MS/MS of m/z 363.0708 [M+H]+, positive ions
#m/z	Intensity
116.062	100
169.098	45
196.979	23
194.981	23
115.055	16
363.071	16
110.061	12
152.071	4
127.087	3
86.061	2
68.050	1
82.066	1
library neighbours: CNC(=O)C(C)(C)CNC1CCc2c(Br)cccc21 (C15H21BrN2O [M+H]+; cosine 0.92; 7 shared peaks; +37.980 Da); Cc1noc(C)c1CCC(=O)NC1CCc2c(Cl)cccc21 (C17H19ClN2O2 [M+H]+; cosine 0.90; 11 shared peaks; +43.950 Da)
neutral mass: 362.0630
formula: C17H19BrN2O2
fragments: 194.981 C9H8Br+, 169.098 C8H13N2O2+, 116.062 C9H8+
smiles: Cc1noc(C)c1CCC(=O)NC1CCc2c(Br)cccc21
instrument: Bruker timsTOF Pro 2
collision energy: stepped 20/40/60 eV
ccs: 176.6
